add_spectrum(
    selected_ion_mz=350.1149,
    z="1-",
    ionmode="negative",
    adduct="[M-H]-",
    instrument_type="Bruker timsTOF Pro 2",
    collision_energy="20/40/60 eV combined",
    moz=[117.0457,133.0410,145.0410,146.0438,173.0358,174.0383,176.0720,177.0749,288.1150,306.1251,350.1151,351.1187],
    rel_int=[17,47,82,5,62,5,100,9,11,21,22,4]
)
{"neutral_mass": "351.1219", "precursor_ion": "C19H16N3O4-", "fragments": "306.1251 C18H16N3O2-, 176.0720 C10H10NO2-, 173.0358 C9H5N2O2-, 145.0410 C8H5N2O-, 133.0410 C7H5N2O-", "neutral_losses": "CO2 (carbon dioxide) to 306.1251", "formula": "C19H17N3O4", "rdbe": "13", "groups": "carboxylic acid, amide, benzene ring, imidazole", "smiles": "O=C(O)C1Cc2ccccc2CN1C(=O)Cn1c(=O)[nH]c2ccccc21"}
